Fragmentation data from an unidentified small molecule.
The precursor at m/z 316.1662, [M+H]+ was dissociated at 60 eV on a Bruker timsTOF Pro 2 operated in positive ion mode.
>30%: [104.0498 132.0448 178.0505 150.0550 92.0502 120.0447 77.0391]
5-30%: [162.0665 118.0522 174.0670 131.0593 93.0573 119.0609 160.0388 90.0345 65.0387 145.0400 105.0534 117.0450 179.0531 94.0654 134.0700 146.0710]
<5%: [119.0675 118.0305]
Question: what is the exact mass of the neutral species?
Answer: 315.1583
Question: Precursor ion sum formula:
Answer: C17H22N3O3+
Question: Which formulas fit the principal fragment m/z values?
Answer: 162.0665 C8H8N3O+, 150.0550 C8H8NO2+, 132.0448 C8H6NO+, 120.0447 C7H6NO+, 118.0522 C7H6N2+, 104.0498 C7H6N+, 92.0502 C6H6N+, 77.0391 C6H5+
Question: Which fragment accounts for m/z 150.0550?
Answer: C8H8NO2+
Question: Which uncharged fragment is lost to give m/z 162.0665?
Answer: C9H14O2
Question: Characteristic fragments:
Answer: 77.0391 = phenyl
Question: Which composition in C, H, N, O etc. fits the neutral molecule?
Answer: C17H21N3O3
Question: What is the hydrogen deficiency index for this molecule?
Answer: 9
Question: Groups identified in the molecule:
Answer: amide; benzene ring
Question: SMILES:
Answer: CC1CCCC(OCC(=O)Nc2cccc(-c3nnco3)c2)C1
